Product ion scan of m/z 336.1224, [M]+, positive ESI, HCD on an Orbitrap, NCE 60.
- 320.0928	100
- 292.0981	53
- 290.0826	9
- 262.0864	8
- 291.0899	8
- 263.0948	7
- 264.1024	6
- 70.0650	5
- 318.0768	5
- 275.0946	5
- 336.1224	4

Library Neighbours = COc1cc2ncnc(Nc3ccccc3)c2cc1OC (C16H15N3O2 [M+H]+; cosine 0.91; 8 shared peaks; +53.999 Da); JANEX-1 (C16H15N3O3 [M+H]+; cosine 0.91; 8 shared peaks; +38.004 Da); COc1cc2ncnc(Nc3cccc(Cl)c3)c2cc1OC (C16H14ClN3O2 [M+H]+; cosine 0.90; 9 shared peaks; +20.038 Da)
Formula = C20H18NO4+
Precursor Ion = C20H18NO4+
Fragments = 320.0928 C19H14NO4+, 292.0981 C18H14NO3+, 290.0826 C18H12NO3+
Class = Alkaloids and derivatives > Protoberberine alkaloids and derivatives
Np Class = Alkaloids > Tyrosine alkaloids > Protoberberine alkaloids
Smiles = COc1cc2c(cc1OC)-c1cc3ccc4c(c3c[n+]1CC2)OCO4
Name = Epiberberine
